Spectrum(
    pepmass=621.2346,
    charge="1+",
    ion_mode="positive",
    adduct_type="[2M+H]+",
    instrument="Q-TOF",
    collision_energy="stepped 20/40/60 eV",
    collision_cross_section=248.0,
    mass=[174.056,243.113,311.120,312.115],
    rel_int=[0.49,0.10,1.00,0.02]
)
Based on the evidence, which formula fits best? C15H16F2N2O3
Write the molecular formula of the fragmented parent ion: C30H33F4N4O6+
Structural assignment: O=C1CCc2cc(C(=O)N3CCC(OC(F)F)C3)ccc2N1
Exam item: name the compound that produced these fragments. 6-[(3S)-3-(difluoromethoxy)pyrrolidine-1-carbonyl]-1,2,3,4-tetrahydroquinolin-2-one
